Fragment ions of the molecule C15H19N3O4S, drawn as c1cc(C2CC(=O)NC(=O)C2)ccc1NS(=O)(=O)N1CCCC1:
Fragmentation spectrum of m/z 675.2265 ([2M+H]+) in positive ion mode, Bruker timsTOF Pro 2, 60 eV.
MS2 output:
70.066;10% (C4H8N+)
134.028;40% (C4H8NO2S+)
158.057;12%
160.076;14% (C10H10NO+)
161.080;10%
162.115;16%
203.083;100% (C11H11N2O2+)
